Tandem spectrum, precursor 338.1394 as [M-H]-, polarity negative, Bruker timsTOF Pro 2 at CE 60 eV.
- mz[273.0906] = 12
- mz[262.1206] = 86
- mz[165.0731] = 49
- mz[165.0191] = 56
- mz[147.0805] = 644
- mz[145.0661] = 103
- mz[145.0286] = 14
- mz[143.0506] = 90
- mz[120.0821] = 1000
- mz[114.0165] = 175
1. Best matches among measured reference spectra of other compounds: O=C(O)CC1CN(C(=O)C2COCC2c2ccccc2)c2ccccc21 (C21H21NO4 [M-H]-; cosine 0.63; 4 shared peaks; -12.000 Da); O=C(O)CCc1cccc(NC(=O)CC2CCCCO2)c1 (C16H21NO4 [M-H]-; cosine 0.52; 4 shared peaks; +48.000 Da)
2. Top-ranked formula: C20H21NO4
3. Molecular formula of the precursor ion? C20H20NO4-
4. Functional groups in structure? carboxylic acid; amide; benzene ring
5. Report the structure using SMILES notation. Cc1cc2c(cc1C)C(C(=O)Nc1cc(C(=O)O)c(C)cc1C)CO2
